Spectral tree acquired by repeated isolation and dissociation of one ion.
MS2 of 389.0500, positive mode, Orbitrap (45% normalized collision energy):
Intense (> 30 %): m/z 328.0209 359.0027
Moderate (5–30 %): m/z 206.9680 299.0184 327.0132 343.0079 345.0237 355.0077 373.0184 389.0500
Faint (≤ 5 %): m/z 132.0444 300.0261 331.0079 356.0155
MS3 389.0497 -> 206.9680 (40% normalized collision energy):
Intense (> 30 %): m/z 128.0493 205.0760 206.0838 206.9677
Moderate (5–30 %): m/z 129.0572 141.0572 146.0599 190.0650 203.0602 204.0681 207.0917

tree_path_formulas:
C18H18BrN2O3+ -(C9H12NO3)-> C9H6BrN+
Question: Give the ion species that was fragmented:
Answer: [M+H]+
Question: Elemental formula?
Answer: C18H17BrN2O3
Question: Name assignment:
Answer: SGC-GAK-1
Question: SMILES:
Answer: COc1cc(Nc2ccnc3ccc(Br)cc23)cc(OC)c1OC
